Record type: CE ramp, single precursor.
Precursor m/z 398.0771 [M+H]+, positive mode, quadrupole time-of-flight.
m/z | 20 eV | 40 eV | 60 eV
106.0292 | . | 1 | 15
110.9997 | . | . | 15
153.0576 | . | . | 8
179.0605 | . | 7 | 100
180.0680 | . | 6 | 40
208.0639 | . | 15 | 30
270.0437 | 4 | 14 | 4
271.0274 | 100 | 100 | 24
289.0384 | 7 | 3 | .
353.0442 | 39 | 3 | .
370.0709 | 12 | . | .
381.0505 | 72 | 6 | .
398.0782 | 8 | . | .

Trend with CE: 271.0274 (C14H8ClN2O2+) dominant early, 179.0605 (C12H7N2+) dominant late.
State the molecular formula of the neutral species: C17H12ClN7O3
Assigned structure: NC(=O)c1[nH]nnc1NC(=O)c1cc(-c2ccco2)n(-c2cccc(Cl)c2)n1
